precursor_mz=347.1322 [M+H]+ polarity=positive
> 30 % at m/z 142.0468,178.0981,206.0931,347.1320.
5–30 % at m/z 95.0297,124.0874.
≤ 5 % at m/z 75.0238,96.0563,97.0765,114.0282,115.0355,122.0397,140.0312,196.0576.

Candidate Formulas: C17H16F2N4O2 (+2.3 ppm), C15H21F2N2O3P (-2.5 ppm), C11H27ClN4O2S2 (-4.3 ppm); 79 CHNOPSFCl formulas within 10 ppm
Formula: C17H16F2N4O2
Fragments: 206.0931 C10H12N3O2+, 142.0468 C7H6F2N+, 124.0874 C6H10N3+
Rdbe: 11
Smiles: N1(c2ccc(F)cc2F)CC(C(=O)N2CCCc3n[nH]cc32)CC1=O
Instrument: Bruker timsTOF Pro 2
Collision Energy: stepped 20/40/60 eV
Ccs: 181.0
